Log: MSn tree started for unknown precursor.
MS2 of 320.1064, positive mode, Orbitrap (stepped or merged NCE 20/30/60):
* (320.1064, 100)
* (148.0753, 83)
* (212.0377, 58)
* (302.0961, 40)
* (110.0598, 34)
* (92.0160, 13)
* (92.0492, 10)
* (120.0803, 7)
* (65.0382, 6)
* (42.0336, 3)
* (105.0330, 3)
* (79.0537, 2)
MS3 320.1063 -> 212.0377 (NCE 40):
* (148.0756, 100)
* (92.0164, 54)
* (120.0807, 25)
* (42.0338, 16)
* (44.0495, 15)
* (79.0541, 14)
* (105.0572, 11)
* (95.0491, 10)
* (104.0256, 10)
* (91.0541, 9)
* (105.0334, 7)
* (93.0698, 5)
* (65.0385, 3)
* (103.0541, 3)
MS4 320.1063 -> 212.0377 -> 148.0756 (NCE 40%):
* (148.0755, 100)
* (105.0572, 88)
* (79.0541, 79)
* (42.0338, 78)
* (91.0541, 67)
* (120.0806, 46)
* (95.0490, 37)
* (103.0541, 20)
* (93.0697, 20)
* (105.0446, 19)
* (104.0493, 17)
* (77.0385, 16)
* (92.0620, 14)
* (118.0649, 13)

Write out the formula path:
C15H18N3O3S+ -(C6H8N2)-> C9H10NO3S+
- Which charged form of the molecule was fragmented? [M+H]+
- What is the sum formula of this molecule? C15H17N3O3S
- SMILES: CN(C)S(=O)(=O)c1ccc(C(=O)NCc2ccccn2)cc1
